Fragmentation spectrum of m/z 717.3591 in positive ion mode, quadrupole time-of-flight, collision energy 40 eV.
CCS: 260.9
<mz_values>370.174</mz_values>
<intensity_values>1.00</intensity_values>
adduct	[2M+Na]+
formula	C18H25N3O4
fragments	370.174 C18H25N3NaO4+
